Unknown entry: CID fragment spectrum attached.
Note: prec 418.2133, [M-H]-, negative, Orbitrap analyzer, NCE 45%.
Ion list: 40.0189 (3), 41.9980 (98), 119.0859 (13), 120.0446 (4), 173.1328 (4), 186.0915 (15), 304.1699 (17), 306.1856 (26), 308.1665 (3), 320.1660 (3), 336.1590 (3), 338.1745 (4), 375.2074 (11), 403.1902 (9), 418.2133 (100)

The [M-H]- assignment implies a neutral mass of 418.2133 + 1.0073 = 419.2206 Da.
A 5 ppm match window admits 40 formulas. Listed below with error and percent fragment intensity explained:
C15H27F2N9O3 +0.2 ppm, 100%
C25H29N3O3 -0.8 ppm, 99%
C17H33N5O5S +0.8 ppm, 100%
C16H31FN7O3P -1.0 ppm, 100%
C20H30ClN7O +1.3 ppm, 100%
Coverage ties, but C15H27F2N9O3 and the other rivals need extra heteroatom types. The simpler C25H29N3O3 is right (-0.8 ppm; RDBE 13).
Sub-formulas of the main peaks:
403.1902 C24H25N3O3-, loss of a methyl radical (CH3)
375.2074 C24H27N2O2-, loss of isocyanic acid (CHNO)
306.1856 C21H24NO-, loss of C4H4N2O2
304.1699 C21H22NO-, loss of C4H6N2O2
186.0915 C12H12NO-, loss of C13H16N2O2
119.0859 C9H11-, loss of C16H17N3O3
41.9980 CNO-, loss of C24H28N2O2; cyanate
Fragment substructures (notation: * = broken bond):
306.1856 *c1ccc(C(=O)N2CCC(Cc3ccc(C)c(C)c3)CC2)cc1
304.1699 *c1ccc(C(=O)N2CCC(Cc3ccc(C)c(C)c3)CC2)cc1
186.0915 *c1ccc(C(=O)N2CCC(*)CC2)cc1
119.0859 *Cc1ccc(C)c(C)c1
Result: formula C25H29N3O3, SMILES Cc1ccc(CC2CCN(C(=O)c3ccc(C4(C)NC(=O)NC4=O)cc3)CC2)cc1C
